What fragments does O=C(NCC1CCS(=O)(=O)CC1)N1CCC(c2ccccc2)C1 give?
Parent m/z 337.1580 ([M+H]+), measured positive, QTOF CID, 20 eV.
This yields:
strong (>30%): 131.0864 [C10H11+] 174.0920 [C11H12NO+] 337.1588 [C17H25N2O3S+]
medium (5-30%): 105.0345 148.1129 [C10H14N+]
weak (<5%): 146.0972 [C10H12N+]
